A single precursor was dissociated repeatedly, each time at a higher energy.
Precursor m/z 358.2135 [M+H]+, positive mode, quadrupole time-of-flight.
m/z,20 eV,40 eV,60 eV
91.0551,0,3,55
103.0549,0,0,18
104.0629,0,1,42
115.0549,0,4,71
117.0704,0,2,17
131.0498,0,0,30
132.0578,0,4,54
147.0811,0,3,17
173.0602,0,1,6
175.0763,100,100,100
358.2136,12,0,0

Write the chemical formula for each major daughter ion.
175.0763 C11H11O2+, 147.0811 C10H11O+, 131.0498 C9H7O+, 117.0704 C9H9+, 115.0549 C9H7+, 104.0629 C8H8+, 103.0549 C8H7+, 91.0551 C7H7+
Best-fit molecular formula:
C20H27N3O3
Which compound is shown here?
(3aR,7aS)-5-(3-cyclopropyl-4-methoxybenzoyl)-1-(propan-2-yl)-octahydro-1H-imidazo[4,5-c]pyridin-2-one
Proposed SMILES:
COc1ccc(C(=O)N2CCC3C(C2)NC(=O)N3C(C)C)cc1C1CC1
